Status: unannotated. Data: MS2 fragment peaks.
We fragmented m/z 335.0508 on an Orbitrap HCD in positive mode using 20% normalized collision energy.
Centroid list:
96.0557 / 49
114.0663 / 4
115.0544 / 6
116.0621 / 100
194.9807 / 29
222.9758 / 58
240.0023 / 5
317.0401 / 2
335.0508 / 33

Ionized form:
[M+H]+
How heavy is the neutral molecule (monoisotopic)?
334.0429
Annotated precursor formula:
C14H16BrN4O+
Label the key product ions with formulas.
240.0023 C10H11BrNO+; 222.9758 C10H8BrO+; 194.9807 C9H8Br+; 116.0621 C9H8+; 115.0544 C9H7+; 96.0557 C4H6N3+
What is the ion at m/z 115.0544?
C9H7+
Which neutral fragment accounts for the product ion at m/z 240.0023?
C4H5N3
Anyone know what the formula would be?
C14H15BrN4O
Double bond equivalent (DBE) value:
9
Structural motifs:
amide; benzene ring; aryl bromide
Which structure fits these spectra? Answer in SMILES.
CC(NC(=O)C1(c2cccc(Br)c2)CC1)c1ncn[nH]1
